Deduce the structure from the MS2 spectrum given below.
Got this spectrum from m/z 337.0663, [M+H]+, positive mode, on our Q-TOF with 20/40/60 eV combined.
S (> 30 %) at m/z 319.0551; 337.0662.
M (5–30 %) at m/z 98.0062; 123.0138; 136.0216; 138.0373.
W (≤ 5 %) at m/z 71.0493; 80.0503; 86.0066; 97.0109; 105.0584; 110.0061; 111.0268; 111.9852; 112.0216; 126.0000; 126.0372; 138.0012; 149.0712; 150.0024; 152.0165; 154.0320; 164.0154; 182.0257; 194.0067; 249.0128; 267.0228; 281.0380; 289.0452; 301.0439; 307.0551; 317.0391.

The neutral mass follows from [M+H]+ as 337.0663 - 1.0073 = 336.0590 Da.
Taking C15H13FN2O4S from the 117 candidates at 10 ppm (+3.0 ppm error, RDBE 10).
Proposed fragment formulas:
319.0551 C15H12FN2O3S+, loss of water (H2O)
138.0373 C7H8NS+, loss of C8H6FNO4
136.0216 C7H6NS+, loss of C8H8FNO4
123.0138 C6H5NS+, loss of C9H9FNO4
98.0062 C4H4NS+, loss of C11H10FNO4
Explained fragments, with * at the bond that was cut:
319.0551 *C(=O)c1ccc(F)c(NC(=O)c2cnc(C3CCCO3)s2)c1
Record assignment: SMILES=O=C(O)c1ccc(F)c(NC(=O)c2cnc(C3CCCO3)s2)c1; formula=C15H13FN2O4S
Spatial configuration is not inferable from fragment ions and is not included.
